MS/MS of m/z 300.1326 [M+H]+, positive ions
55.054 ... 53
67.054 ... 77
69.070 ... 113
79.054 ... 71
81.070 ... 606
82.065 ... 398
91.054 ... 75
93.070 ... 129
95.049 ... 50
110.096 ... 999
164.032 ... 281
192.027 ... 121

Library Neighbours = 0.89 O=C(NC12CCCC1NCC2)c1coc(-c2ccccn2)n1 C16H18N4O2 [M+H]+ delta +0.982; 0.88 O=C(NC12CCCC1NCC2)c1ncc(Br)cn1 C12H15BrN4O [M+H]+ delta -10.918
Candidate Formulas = C11H26ClN3S2 (-1.1 ppm), C14H16F3N3O (+2.6 ppm), C8H21N5O5S (-3.4 ppm); 18 CHNOPSFCl formulas within 5 ppm
Formula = C14H16F3N3O
Fragments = 110.096 C7H12N+, 93.070 C7H9+, 82.065 C5H8N+, 81.070 C6H9+, 69.070 C5H9+
Name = N-{octahydrocyclopenta[b]pyrrol-3a-yl}-4-(trifluoromethyl)pyridine-2-carboxamide
Smiles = O=C(NC12CCCC1NCC2)c1cc(C(F)(F)F)ccn1
Instrument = Orbitrap ID-X
Collision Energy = NCE 60%
